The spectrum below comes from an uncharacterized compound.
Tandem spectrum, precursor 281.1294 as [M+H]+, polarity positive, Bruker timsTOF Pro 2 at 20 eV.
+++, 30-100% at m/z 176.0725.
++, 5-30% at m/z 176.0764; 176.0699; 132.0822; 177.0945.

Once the [M+H]+ adduct is accounted for, M = 281.1294 - 1.0073 = 280.1221 Da.
Accurate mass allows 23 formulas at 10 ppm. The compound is C14H17FN2O3 (-0.7 ppm, 7 rings plus double bonds).
Working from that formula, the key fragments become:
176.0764 C10H9FN2+, loss of C4H9O3
176.0699 C10H10NO2+, loss of C4H8FNO
Substructures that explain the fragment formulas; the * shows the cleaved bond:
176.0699 *Cc1ccc(N2CCOC2=O)cc1
It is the C14H17FN2O3 compound drawn as C(C)(C)(F)C(=O)NCc1ccc(N2CCOC2=O)cc1.
Closely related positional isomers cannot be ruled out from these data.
